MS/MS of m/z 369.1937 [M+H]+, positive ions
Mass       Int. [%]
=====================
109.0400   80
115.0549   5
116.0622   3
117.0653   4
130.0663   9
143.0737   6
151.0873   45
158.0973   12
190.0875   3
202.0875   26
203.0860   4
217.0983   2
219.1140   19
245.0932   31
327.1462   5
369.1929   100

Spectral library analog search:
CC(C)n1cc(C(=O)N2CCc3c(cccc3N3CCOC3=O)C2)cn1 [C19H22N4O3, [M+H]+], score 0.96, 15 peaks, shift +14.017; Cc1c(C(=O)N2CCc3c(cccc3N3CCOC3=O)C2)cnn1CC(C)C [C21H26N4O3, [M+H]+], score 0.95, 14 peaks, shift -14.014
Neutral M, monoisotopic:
368.1848
Formula:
C20H24N4O3
Peak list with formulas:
245.0932 C13H13N2O3+; 151.0873 C8H11N2O+; 109.0400 C5H5N2O+
Functional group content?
amide; carbamate; benzene ring; pyrazole
Q: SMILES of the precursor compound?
C1(=O)OCCN1c1cccc2c1CCN(C(=O)c1cnn(C(C)C)c1C)C2
Instrument:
Bruker timsTOF Pro 2
Energy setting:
20/40/60 eV combined
